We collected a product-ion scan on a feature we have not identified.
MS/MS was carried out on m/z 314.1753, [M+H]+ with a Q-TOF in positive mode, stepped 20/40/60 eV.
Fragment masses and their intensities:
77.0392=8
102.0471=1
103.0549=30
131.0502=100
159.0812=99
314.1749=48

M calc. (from [M+H]+): 314.1753 - 1.0073 = 313.1680 Da
27 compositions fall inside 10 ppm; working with C19H23NO3 (+0.7 ppm; RDBE 9).
Peak-by-peak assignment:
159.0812 C11H11O+, loss of C8H13NO2
131.0502 C9H7O+, loss of C10H17NO2
103.0549 C8H7+, loss of C11H17NO3
77.0392 C6H5+, loss of C13H19NO3; phenyl
Possible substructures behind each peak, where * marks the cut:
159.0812 *C(=O)c1ccc(C2CCC2)cc1
77.0392 *c1ccc(*)cc1
It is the C19H23NO3 compound drawn as O=C(O)C1CN(C(=O)c2ccc(C3CCC3)cc2)CC1C1CC1.
